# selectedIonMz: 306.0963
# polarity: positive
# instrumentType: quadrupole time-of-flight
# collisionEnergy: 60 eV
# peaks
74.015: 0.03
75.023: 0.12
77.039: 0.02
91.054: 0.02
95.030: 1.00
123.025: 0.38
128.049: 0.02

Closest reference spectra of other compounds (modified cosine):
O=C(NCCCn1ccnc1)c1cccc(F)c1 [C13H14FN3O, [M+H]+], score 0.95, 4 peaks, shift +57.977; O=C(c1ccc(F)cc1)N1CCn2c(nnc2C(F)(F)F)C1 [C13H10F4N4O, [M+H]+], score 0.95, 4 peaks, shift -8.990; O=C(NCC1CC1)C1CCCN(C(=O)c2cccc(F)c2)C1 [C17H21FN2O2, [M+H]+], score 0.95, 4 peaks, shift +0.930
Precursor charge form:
[M+H]+
Give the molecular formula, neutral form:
C16H16FNO2S
Product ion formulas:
123.025 C7H4FO+; 95.030 C6H4F+; 75.023 C6H3+; 74.015 C6H2+
Resolved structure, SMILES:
S(C)(=O)Cc1cccc(NC(=O)c2cccc(F)c2)c1C
Which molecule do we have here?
3-fluoro-N-[3-(methanesulfinylmethyl)-2-methylphenyl]benzamide
